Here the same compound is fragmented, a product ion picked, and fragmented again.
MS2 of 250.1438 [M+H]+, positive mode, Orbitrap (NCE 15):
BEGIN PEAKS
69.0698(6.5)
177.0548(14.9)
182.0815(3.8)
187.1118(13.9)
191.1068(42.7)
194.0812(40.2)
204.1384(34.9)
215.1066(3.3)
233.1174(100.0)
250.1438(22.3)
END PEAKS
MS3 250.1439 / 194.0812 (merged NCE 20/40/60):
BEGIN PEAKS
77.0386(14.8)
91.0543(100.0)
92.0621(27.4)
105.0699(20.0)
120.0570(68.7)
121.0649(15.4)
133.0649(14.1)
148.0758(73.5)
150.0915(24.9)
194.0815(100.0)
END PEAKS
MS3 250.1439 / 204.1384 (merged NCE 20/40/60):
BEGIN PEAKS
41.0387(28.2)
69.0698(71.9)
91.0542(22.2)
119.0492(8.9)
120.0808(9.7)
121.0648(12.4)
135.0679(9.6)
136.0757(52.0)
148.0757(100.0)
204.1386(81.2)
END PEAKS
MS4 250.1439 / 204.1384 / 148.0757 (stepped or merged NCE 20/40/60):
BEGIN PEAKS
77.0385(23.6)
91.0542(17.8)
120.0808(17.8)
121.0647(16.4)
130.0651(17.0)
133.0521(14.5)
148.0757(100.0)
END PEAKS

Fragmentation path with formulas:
C14H20NO3+, minus C4H8 gives C10H12NO3+
C14H20NO3+, minus CH2O2 gives C13H18NO+, minus C4H8 gives C9H10NO+
Formula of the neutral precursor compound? C14H19NO3. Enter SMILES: c1(CC=C(C)C)cc(CC(N)C(=O)O)ccc1O. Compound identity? 3-dimethylallyl-l-tyrosine.
